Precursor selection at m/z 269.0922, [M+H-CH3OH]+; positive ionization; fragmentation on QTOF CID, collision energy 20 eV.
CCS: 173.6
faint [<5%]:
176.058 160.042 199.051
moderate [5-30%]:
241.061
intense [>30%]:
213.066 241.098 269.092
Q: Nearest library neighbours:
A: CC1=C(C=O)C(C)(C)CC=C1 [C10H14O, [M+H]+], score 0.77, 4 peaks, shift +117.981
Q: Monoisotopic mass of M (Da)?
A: 300.1110
Q: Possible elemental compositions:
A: C16H16N2O4 (+0.4 ppm), C16H22ClFS (-1.1 ppm), C15H21ClO4 (-5.7 ppm), C15H19F2O2P (+6.9 ppm); 42 CHNOPSFCl formulas within 10 ppm
Q: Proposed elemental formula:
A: C16H16N2O4
Q: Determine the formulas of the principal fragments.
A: 241.098 C14H13N2O2+; 241.061 C13H9N2O3+; 213.066 C12H9N2O2+
Q: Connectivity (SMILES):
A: COC(=O)c1ccccc1NC(=O)c1coc(C2CCC2)n1
